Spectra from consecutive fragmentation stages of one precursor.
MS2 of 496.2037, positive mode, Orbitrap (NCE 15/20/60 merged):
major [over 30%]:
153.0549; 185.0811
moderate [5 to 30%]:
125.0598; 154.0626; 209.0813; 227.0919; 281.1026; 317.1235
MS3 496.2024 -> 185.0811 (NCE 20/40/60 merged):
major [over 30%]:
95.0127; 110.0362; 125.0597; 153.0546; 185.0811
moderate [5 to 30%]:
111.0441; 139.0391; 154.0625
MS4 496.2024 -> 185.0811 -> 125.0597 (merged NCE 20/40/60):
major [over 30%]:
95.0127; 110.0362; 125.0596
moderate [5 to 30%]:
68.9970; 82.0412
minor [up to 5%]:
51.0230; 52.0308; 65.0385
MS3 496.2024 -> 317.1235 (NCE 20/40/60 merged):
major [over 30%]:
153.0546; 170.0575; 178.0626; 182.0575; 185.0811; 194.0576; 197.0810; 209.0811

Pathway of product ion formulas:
C20H34NO13+ -(C11H21NO9)-> C9H13O4+ -(C2H4O2)-> C7H9O2+
C20H34NO13+ -(C6H13NO5)-> C14H21O8+
Q: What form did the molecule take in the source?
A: [M+NH4]+
Q: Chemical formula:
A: C20H30O13
Q: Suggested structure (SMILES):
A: COc1cc(OC2OC(COC3OCC(O)(CO)C3O)C(O)C(O)C2O)cc(OC)c1OC
Q: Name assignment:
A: Kelampayoside A
